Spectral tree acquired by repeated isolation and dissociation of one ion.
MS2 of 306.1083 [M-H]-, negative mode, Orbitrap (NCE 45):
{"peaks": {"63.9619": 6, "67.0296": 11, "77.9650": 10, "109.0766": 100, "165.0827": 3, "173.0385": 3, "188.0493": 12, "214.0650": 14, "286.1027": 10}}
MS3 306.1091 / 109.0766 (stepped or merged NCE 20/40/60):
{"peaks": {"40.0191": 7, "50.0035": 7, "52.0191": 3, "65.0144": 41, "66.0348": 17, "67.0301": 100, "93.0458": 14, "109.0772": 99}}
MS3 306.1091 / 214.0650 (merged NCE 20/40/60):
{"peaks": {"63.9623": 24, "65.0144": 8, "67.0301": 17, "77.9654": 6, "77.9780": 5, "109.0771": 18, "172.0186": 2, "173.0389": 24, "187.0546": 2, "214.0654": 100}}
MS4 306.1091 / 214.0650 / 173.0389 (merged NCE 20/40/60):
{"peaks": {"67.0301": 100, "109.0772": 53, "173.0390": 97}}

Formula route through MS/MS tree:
C12H18F2N3O2S-, minus C6H9F2NO2S gives C6H9N2-
C12H18F2N3O2S-, minus C4H6F2 gives C8H12N3O2S-, minus C2H3N gives C6H9N2O2S-
1. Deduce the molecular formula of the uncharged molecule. C12H19F2N3O2S
2. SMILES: CC(C)n1cc(S(=O)(=O)NC2CCC(F)(F)CC2)cn1
